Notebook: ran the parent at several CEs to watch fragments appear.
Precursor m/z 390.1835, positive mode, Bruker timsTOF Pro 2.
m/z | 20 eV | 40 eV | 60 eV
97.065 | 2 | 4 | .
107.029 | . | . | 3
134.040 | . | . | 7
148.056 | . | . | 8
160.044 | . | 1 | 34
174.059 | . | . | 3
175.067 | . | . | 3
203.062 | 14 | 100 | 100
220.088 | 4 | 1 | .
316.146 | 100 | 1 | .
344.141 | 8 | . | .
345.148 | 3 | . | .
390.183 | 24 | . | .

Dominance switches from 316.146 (C17H19FN3O2+) to 203.062 (C11H8FN2O+) across the collision energy range.
How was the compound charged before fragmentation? [M+H]+. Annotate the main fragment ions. 316.146 C17H19FN3O2+, 203.062 C11H8FN2O+, 160.044 C9H5FN2+. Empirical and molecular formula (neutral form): C20H24FN3O4. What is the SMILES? O(CC)C(=O)C(NC(=O)c1cc(C)n(-c2cccc(F)c2)n1)C1CCOCC1.
